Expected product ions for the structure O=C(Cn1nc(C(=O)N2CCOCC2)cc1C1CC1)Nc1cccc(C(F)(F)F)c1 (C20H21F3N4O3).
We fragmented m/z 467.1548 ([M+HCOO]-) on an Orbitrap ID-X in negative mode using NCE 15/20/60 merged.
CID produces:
421.1492 999
147.0555 412
44.9976 130
306.0848 83
186.0162 76
160.0371 53
121.0764 36
132.0321 32
